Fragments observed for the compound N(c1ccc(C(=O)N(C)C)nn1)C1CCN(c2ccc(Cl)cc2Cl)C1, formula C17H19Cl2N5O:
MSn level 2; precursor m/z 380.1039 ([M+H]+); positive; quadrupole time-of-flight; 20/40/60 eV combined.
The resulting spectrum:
large (over 30%): [380.1046]
medium (5 to 30%): [219.1252, 214.0194, 191.0935, 173.9881, 171.9722, 120.0564, 72.0453]
small (up to 5%): [212.0042, 207.1247, 146.0717, 144.9615, 134.0720]
CCS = 187.7
